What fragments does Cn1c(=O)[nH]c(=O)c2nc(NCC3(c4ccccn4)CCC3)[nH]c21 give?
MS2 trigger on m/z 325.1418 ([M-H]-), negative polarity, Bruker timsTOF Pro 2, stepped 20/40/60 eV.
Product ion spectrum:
Peak m/z, RA, ion
93.021, 2, 
121.015, 4, C4HN4O-
136.039, 3, 
158.072, 2, 
165.041, 3, C6H5N4O2-
179.045, 30, C6H5N5O2-
192.053, 16, C7H6N5O2-
254.106, 5, 
281.080, 3, C13H9N6O2-
282.089, 2, C13H10N6O2-
297.112, 25, C14H13N6O2-
325.143, 100, C16H17N6O2-
CCS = 180.9
